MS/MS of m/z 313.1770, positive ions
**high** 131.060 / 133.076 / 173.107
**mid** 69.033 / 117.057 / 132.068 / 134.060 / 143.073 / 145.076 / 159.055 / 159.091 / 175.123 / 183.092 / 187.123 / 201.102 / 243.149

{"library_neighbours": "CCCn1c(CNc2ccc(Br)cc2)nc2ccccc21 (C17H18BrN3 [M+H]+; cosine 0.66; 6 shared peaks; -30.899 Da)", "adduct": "[M+H]+", "candidate_formulas": "C12H25FN2O6 (+0.2 ppm), C16H20N6O (-0.4 ppm), C14H29ClO5 (-2.0 ppm), C15H30ClFOS (+2.3 ppm), C11H20F4N6 (+3.7 ppm); 16 CHNOPSFCl formulas within 5 ppm", "formula": "C16H20N6O", "fragments": "173.107 C11H13N2+; 133.076 C8H9N2+; 131.060 C8H7N2+", "rdbe": "10", "smiles": "CC(C)n1ccc2c(NC(=O)CCCn3cnnn3)cccc21", "instrument": "Orbitrap ID-X", "collision_energy": "NCE 60%"}
